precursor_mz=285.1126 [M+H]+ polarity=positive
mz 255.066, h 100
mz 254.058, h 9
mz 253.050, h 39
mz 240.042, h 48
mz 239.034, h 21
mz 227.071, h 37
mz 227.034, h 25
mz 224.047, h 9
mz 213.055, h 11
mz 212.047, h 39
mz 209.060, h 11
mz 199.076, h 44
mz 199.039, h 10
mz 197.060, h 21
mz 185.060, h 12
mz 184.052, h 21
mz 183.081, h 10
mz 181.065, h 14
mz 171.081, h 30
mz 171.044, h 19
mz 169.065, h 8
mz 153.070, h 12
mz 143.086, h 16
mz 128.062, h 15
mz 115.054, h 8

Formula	C17H16O4
Fragments	255.066 C15H11O4+, 240.042 C14H8O4+, 199.076 C13H11O2+
Class	Phenylpropanoids and polyketides > Coumarins and derivatives > Furanocoumarins
Smiles	C=CC(C)(C)c1c2ccoc2c(OC)c2oc(=O)ccc12
Name	Benahorin
Reported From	Ruta pinnata
Instrument	Orbitrap ID-X
Collision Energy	NCE 60%
